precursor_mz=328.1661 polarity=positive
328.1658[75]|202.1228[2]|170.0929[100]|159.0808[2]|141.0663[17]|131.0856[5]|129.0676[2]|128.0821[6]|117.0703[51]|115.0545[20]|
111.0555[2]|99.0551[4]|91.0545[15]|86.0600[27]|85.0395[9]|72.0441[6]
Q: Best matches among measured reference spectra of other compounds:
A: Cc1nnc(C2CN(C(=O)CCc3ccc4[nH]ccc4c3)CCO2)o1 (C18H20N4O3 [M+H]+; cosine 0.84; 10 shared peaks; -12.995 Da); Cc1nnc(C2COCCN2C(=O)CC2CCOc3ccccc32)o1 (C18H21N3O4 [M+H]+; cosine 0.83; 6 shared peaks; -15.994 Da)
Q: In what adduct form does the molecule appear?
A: [M+H]+
Q: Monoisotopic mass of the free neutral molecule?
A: 327.1583
Q: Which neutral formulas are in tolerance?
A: C10H23ClFN7O2 (+0.7 ppm), C18H21N3O3 (+1.6 ppm), C13H19F2N7O (-9.4 ppm); 36 CHNOPSFCl formulas within 10 ppm
Q: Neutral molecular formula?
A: C18H21N3O3
Q: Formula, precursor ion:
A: C18H22N3O3+
Q: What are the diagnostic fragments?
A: 91.0545 = benzyl/tropylium
Q: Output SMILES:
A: Cc1nnc(C2CN(C(=O)CCC=Cc3ccccc3)CCO2)o1
Q: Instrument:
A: Bruker timsTOF Pro 2
Q: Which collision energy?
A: 20/40/60 eV combined
Q: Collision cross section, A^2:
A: 172.9
